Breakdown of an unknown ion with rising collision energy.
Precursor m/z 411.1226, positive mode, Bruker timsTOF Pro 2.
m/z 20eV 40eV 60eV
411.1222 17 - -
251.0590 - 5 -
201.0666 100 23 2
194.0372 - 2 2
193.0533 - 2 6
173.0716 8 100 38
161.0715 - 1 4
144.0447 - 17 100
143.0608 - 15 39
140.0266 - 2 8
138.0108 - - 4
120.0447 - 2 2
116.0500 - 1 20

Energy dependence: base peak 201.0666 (C11H9N2O2+) at low CE -> 144.0447 (C9H6NO+) at high CE.
1. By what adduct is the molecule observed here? [M+H]+
2. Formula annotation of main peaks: 201.0666 C11H9N2O2+, 173.0716 C10H9N2O+, 144.0447 C9H6NO+, 143.0608 C9H7N2+, 116.0500 C8H6N+
3. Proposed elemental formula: C21H19ClN4O3
4. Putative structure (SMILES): Cc1nc2ccccc2c(=O)n1CC(=O)NC1CCN(c2ccc(Cl)cc2)C1=O
